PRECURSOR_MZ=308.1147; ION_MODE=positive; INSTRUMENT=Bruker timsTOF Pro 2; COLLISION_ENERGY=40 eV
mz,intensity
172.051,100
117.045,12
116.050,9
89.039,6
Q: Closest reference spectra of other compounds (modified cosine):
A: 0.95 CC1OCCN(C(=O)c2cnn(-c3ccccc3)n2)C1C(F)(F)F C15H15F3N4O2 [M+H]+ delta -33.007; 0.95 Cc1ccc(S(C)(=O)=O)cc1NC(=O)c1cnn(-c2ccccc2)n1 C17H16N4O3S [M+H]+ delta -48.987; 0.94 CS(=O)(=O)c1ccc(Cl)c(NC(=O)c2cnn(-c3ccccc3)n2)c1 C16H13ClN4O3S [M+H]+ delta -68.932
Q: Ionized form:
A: [M+H]+
Q: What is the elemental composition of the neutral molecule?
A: C16H13N5O2
Q: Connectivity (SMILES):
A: O=C(c1cnn(-c2ccccc2)n1)N1CCOc2ncccc21
